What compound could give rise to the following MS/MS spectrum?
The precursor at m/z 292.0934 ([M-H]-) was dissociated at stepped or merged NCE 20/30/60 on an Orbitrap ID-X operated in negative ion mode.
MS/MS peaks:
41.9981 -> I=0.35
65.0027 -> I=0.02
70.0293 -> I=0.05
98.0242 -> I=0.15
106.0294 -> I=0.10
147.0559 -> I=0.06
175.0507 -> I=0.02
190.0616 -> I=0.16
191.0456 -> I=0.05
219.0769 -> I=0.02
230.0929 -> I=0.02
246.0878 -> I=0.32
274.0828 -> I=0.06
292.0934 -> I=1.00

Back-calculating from [M-H]-, 292.0934 + 1.0073 yields a neutral mass of 293.1007 Da.
17 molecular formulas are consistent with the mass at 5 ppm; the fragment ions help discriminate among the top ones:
C11H17F2N3O2S -0.9 ppm, 86%
C8H16ClN7O3 +1.2 ppm, 66%
C13H15N3O5 -1.7 ppm, 100%
C12H21FNO2PS -2.7 ppm, 82%
Alternative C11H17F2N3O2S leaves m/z 230.0929 unexplained; C13H15N3O5 annotates it as C12H12N3O2-.
Most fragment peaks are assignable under C13H15N3O5, so it is kept (-1.7 ppm, RDBE 8).
Given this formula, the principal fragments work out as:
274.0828 C13H12N3O4-, loss of water (H2O)
246.0878 C12H12N3O3-, loss of formic acid (or H2O + CO) (CH2O2)
190.0616 C9H8N3O2-, loss of C4H6O3
147.0559 C8H7N2O-, loss of C5H7NO4
98.0242 C4H4NO2-, loss of C9H10N2O3
70.0293 C3H4NO-, loss of C10H10N2O4
41.9981 CNO-, loss of C12H14N2O4; cyanate
Likely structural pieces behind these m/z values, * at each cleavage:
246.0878 *C(C)(O)CNC(=O)c1cc(C)nc2onc(C)c12
190.0616 *NC(=O)c1cc(C)nc2onc(C)c12
147.0559 *c1cc(C)nc2onc(C)c12
70.0293 *NCC(*)(C)O
Correct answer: c1(C(=O)NCC(C)(O)C(=O)O)cc(C)nc2onc(C)c12 with formula C13H15N3O5
